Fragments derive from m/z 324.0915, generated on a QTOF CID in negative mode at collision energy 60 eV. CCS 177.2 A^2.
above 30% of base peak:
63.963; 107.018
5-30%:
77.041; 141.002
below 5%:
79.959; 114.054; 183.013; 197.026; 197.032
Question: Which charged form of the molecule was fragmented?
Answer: [M-H]-
Question: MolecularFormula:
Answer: C15H19NO5S
Question: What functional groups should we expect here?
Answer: carboxylic acid; amide; benzene ring; pyrrolidine
Question: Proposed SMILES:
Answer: CCCS(=O)(=O)c1ccccc1C(=O)N1CCC(C(=O)O)C1
